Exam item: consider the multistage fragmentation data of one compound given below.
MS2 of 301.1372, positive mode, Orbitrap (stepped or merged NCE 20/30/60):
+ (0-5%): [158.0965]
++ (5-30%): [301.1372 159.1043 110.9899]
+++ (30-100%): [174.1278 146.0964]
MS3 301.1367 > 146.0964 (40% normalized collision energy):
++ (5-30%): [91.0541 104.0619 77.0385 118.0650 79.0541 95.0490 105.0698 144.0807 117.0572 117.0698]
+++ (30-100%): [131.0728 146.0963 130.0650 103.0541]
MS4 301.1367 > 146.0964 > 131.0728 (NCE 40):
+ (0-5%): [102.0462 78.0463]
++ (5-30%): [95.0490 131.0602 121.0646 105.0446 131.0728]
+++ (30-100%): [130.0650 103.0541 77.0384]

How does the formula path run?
C17H21N2OS+ -(C7H9NOS)-> C10H12N+ -(CH3)-> C9H9N+
ADDUCT	[M+H]+
FORMULA	C17H20N2OS
SMILES	CN1CCCc2cc(CCNC(=O)c3cccs3)ccc21
